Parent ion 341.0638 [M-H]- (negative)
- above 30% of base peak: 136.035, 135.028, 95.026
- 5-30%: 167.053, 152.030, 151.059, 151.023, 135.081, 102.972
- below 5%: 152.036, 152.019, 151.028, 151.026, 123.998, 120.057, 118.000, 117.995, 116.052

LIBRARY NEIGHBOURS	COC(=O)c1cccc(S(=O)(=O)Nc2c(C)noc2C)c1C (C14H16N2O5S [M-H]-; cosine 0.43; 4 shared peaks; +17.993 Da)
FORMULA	C14H18N2O4S2
PRECURSOR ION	C14H17N2O4S2-
FRAGMENTS	151.059 C9H11S-, 151.023 C8H7OS-, 136.035 C8H8S-, 135.028 C8H7S-, 95.026 C4H3N2O-
SMILES	CC(C)c1ccc(S(=O)Cc2nc(CS(C)(=O)=O)no2)cc1
INSTRUMENT	Bruker timsTOF Pro 2
COLLISION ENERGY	60 eV
CCS	184.0
